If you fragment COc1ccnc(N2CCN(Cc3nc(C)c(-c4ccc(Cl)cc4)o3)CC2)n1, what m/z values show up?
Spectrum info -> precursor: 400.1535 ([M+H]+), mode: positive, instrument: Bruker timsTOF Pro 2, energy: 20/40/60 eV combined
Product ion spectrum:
101.0395;46
102.0469;81
109.0403;22 (C5H5N2O+)
126.0671;33 (C5H8N3O+)
137.0163;999
152.0829;222
178.0985;270
206.0378;702 (C11H9ClNO+)
207.1252;232
400.1537;587 (C20H23ClN5O2+)
